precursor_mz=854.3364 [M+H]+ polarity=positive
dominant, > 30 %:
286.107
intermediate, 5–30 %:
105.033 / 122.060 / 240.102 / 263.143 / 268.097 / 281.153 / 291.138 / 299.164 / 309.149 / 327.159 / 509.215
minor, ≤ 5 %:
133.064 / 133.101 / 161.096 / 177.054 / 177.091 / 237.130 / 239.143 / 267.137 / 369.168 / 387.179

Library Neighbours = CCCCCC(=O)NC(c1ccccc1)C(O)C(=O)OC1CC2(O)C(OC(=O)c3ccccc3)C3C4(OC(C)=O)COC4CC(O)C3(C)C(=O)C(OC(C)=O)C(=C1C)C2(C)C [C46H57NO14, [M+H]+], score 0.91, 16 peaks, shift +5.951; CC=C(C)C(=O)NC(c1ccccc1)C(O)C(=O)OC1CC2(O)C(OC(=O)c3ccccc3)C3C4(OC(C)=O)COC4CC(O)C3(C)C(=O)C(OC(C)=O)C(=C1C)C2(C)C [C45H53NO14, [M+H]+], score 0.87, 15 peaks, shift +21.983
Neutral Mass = 853.3310
Formula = C47H51NO14
Fragments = 509.215 C29H33O8+; 286.107 C16H16NO4+; 268.097 C16H14NO3+; 240.102 C15H14NO2+; 177.054 C10H9O3+; 122.060 C7H8NO+; 105.033 C7H5O+
Class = Prenol lipids / Diterpenoids
Groups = ester; amide; ketone; alcohol; benzene ring
Smiles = CC(=O)OC1C(=O)C2(C)C(O)CC3OCC3(OC(C)=O)C2C(OC(=O)c2ccccc2)C2(O)CC(OC(=O)C(O)C(NC(=O)c3ccccc3)c3ccccc3)C(C)=C1C2(C)C
Main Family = Taxaceae
Instrument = Orbitrap ID-X
Collision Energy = NCE 15
